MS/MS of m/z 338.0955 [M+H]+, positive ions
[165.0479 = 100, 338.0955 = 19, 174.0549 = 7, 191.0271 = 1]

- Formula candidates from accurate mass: C18H15N3O2S (-0.8 ppm), C10H23Cl2FN3O2P (-2.0 ppm), C12H21Cl2N5S (-3.7 ppm); 40 CHNOPSFCl formulas within 5 ppm
- Formula: C18H15N3O2S
- Give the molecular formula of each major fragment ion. 174.0549 C10H8NO2+; 165.0479 C8H9N2S+
- Translate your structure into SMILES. Cc1ccc2nc(NC(=O)Cc3noc4ccc(C)cc34)sc2c1
- Annotated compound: 2-(5-methyl-1,2-benzisoxazol-3-yl)-N-(6-methyl-1,3-benzothiazol-2-yl)acetamide
- Instrument: Orbitrap ID-X
- Collision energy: NCE 20%
